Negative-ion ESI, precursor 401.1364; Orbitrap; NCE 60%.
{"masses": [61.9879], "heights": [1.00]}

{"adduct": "[M+Cl]-", "formula": "C18H21F3N4O", "precursor_ion": "C18H21ClF3N4O-", "rdbe": "9"}
